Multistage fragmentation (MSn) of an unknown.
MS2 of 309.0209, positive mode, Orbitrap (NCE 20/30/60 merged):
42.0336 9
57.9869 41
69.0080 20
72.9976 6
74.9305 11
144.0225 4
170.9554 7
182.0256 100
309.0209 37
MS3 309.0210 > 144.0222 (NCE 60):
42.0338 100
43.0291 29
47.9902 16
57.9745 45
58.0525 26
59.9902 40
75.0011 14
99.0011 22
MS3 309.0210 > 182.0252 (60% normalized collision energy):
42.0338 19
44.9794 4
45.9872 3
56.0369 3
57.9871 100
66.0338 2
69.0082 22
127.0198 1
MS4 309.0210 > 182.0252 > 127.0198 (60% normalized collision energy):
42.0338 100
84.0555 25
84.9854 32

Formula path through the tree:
C12H10ClN4O2S+ -(C6H4ClO)-> C6H6N4OS+ -(C2HNO)-> C4H5N3S+
Question: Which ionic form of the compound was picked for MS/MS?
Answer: [M+H]+
Question: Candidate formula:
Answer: C12H9ClN4O2S
Question: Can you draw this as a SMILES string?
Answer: Cc1nnc2sc(COc3ccccc3Cl)nn2c1=O
